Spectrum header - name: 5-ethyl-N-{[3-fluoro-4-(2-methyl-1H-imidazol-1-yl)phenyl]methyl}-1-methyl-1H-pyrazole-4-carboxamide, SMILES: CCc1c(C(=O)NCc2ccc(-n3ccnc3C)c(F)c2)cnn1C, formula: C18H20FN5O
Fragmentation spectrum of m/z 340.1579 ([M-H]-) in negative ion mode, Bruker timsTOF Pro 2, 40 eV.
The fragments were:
large [30-100%]	109.077 / 155.060 / 175.068
medium [5-30%]	230.072 / 280.084
small [0-5%]	105.044 / 110.046
